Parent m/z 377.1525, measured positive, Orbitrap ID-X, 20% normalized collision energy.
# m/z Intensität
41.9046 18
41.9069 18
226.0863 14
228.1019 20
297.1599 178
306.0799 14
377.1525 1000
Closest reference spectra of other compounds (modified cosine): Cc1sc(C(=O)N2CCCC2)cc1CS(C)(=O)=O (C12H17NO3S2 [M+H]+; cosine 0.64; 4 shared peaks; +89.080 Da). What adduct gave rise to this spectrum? [M+H]+. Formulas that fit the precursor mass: C14H31Cl2N2O3P (+0.8 ppm), C19H24N2O4S (-1.2 ppm), C11H26ClFN6O3S (-2.0 ppm), C15H17F5N6 (+4.6 ppm); 57 CHNOPSFCl formulas within 5 ppm. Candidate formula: C19H24N2O4S. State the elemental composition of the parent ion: C19H25N2O4S+. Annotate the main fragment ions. 297.1599 C18H21N2O2+. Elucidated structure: N1(C2CCN(C(=O)c3oc4ccccc4c3CS(C)(=O)=O)C2)CCCC1.
